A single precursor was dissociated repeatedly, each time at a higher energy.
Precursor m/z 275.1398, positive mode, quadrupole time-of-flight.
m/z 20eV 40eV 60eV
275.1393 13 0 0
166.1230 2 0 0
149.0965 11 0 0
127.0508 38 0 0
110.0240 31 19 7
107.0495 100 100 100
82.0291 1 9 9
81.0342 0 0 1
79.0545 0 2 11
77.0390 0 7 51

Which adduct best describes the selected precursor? [M+H]+
Determine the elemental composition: C15H18N2O3
Proposed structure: CC(CCc1ccc(O)cc1)NC(=O)Cc1ccon1
